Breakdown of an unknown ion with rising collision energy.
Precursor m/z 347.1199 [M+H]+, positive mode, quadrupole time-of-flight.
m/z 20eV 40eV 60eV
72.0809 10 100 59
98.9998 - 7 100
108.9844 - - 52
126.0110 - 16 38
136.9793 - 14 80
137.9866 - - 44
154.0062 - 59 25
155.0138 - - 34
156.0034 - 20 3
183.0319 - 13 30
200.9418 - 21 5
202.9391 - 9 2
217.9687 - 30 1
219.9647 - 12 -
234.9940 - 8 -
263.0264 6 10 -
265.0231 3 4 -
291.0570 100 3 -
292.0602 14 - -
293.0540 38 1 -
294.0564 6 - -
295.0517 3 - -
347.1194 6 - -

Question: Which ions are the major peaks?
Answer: 291.0570 C11H16ClN2O3S+, 217.9687 C7H5ClNO3S+, 200.9418 C7H2ClO3S+, 154.0062 C7H5ClNO+, 137.9866 C7H3ClO+, 136.9793 C7H2ClO+, 126.0110 C6H5ClN+, 108.9844 C6H2Cl+
Question: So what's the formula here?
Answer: C15H23ClN2O3S
Question: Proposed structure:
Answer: CCN(CC)S(=O)(=O)c1cc(C(=O)NC(C)(C)C)ccc1Cl
